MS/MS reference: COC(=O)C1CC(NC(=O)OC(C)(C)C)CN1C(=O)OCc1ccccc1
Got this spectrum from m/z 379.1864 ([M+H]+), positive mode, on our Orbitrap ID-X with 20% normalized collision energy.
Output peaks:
MAJOR (30-100%): 91.0540 [C7H7+], 279.1341 [C14H19N2O4+]
MODERATE (5-30%): 235.1442 [C13H19N2O2+]
MINOR (0-5%): 126.0547 [C6H8NO2+], 143.0814 [C6H11N2O2+], 187.0714 [C7H11N2O4+]
